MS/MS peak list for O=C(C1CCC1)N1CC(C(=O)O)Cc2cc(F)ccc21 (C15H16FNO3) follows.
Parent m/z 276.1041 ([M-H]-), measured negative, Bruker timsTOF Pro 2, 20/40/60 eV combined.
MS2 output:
232.1148 100
204.0833 17
134.0412 15
186.0727 14
276.1050 13
148.0571 9
150.0724 7
160.0571 6
188.0520 5
214.1048 5
184.0575 4
194.0623 3
176.0520 2
